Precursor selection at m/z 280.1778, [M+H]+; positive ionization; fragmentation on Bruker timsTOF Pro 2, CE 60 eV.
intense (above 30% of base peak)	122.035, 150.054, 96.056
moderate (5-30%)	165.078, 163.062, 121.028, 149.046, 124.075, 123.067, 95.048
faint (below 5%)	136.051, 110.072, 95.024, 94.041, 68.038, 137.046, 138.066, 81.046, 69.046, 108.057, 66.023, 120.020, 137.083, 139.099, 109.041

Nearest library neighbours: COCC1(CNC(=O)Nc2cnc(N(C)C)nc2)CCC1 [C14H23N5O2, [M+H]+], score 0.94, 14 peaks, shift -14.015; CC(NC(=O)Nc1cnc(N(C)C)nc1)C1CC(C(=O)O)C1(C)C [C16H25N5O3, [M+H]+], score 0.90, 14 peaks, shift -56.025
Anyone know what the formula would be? C13H21N5O2
Can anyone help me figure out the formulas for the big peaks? 165.078 C7H9N4O+, 163.062 C7H7N4O+, 149.046 C6H5N4O+, 122.035 C5H4N3O+, 96.056 C4H6N3+
Name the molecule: 1-[2-(dimethylamino)pyrimidin-5-yl]-3-[1-(methoxymethyl)cyclobutyl]urea
In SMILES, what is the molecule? COCC1(NC(=O)Nc2cnc(N(C)C)nc2)CCC1
